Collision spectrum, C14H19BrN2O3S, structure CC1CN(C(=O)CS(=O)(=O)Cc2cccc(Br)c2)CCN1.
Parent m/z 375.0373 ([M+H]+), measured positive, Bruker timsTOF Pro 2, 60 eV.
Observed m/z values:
89.040 = 0.12 <C7H5+> | 90.048 = 0.28 <C7H6+> | 168.966 = 1.00 <C7H6Br+>
